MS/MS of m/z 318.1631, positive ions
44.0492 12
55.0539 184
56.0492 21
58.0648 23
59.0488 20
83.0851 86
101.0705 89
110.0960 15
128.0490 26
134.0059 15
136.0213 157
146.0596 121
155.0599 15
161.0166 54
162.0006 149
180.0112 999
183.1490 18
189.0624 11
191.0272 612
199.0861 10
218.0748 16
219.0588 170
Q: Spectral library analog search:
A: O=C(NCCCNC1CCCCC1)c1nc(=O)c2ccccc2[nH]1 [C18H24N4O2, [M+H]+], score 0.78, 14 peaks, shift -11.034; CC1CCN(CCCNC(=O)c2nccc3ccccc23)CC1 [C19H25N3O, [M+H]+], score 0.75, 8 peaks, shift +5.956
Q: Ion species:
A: [M+H]+
Q: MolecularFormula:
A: C17H23N3OS
Q: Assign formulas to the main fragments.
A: 219.0588 C11H11N2OS+; 191.0272 C9H7N2OS+; 55.0539 C4H7+
Q: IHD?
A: 8
Q: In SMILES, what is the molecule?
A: O=C(NCCCNC1CCCCC1)c1nc2ccccc2s1
Q: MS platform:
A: Orbitrap ID-X
Q: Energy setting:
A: NCE 60%
